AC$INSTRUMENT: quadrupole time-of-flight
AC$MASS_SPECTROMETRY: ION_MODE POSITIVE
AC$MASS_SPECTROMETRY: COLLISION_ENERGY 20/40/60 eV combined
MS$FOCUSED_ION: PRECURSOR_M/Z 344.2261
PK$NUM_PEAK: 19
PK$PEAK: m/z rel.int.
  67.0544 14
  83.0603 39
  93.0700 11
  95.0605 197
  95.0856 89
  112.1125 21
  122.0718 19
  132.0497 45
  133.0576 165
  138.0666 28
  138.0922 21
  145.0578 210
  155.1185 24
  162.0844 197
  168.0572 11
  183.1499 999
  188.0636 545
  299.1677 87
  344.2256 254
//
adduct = [M+H]+
formula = C16H27F2N5O
smiles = CN(C)C1(CNC(=O)NCCc2nccn2C(F)F)CCCCC1
